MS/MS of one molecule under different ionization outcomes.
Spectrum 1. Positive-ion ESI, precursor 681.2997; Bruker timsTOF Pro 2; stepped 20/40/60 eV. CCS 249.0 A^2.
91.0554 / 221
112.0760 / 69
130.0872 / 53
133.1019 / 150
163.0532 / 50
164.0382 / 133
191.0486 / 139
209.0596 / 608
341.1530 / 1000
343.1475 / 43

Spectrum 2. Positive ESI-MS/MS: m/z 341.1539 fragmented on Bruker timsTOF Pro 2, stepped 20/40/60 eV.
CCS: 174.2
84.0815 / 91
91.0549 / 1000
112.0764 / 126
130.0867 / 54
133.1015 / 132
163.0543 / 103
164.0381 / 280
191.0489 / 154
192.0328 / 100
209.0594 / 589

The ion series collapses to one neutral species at 340.1462 from 681.2997 as [2M+H]+; 340.1466 from 341.1539 as [M+H]+.
FORMULA: C16H24N2O4S
FRAGMENTS: from the [M+H]+ precursor, 192.0328 C6H10NO4S+, 164.0381 C5H10NO3S+, 133.1015 C10H13+, 112.0764 C6H10NO+, 91.0549 C7H7+
SMILES: CCCC(NS(=O)(=O)N1CCC(C(=O)O)CC1)c1ccccc1
